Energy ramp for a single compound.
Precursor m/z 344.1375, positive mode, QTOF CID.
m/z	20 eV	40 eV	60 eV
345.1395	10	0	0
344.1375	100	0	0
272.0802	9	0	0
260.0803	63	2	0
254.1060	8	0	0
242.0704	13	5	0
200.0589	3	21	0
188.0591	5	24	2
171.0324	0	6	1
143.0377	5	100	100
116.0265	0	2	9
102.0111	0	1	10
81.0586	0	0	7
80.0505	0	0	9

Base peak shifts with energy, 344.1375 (C15H23ClN3O4+) first, then 143.0377 (C6H8ClN2+) at the top of the ramp.
Identify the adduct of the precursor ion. [M+H]+. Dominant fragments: 260.0803 C10H15ClN3O3+, 242.0704 C10H13ClN3O2+, 200.0589 C8H11ClN3O+, 188.0591 C7H11ClN3O+, 143.0377 C6H8ClN2+. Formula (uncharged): C15H22ClN3O4. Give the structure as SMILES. Cc1nn(CC(=O)N(CCC(=O)O)C2CCOCC2)c(C)c1Cl.
